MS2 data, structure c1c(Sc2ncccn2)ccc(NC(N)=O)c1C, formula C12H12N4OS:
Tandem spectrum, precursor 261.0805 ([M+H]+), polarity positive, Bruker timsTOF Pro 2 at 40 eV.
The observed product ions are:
m 5-30%: 79.0295 [C4H3N2+],105.0575 [C7H7N+],132.0445 [C8H6NO+],138.0375 [C7H8NS+],157.0759,164.0166 [C8H6NOS+],168.0686,182.0715,183.0787,184.0863,212.0822,216.0591 [C11H10N3S+]
s 30-100%: 104.0496 [C7H6N+],106.0651 [C7H8N+],107.0730 [C7H9N+],133.0521,171.0554,185.0713,201.0477 [C11H9N2S+],244.0532 [C12H10N3OS+]
CCS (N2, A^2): 157.2
